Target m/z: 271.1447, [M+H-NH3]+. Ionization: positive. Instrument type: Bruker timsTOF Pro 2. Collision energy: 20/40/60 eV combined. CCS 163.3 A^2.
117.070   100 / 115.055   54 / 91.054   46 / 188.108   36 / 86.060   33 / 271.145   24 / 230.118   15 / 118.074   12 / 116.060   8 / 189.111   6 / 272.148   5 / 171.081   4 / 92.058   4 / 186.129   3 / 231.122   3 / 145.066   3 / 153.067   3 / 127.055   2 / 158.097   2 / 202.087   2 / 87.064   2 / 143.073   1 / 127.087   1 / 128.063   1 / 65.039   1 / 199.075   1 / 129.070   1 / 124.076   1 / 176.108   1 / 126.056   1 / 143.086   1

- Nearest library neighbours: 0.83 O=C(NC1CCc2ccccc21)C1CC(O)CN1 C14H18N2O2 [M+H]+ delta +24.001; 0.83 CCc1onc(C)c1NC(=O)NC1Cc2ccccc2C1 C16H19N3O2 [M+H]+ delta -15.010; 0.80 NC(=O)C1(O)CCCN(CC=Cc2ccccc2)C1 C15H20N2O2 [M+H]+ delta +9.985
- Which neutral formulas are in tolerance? C9H21N9S (-0.3 ppm), C16H21N3O2 (+2.1 ppm), C15H26ClNO2 (-4.3 ppm), C9H18FN9O (+7.4 ppm); 14 CHNOPSFCl formulas within 10 ppm
- Candidate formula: C16H21N3O2
- Predicted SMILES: o1nc(C)c(N(C)C(=O)CCC(N)c2ccccc2)c1C
